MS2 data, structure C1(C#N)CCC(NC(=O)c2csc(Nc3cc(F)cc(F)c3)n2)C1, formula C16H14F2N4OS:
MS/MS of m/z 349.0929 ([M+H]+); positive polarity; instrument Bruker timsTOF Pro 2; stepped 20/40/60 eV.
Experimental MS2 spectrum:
113.020 81
126.016 66
140.031 138
144.993 30
169.988 139
170.996 203
184.004 100
211.014 287
238.025 64
239.010 999
257.021 42
332.068 43
349.094 766
Collision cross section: 182.8
